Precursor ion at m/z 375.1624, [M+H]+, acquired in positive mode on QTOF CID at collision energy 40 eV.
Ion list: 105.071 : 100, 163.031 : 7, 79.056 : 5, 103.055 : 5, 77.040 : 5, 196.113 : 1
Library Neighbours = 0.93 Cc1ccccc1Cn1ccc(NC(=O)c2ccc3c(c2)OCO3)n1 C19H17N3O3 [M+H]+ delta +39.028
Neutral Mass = 374.1543
Formula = C22H19FN4O
Smiles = Cc1ccccc1CN(Cc1cccnc1)C(=O)c1cc(F)cc2[nH]cnc12
